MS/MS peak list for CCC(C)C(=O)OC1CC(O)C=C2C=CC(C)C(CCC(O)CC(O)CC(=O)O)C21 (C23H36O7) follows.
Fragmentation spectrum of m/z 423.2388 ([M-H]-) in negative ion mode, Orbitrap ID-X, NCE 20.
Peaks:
high (> 30 %)	59.013 101.060 303.159 321.169 423.238
mid (5–30 %)	85.029 199.112
low (≤ 5 %)	285.148 303.199
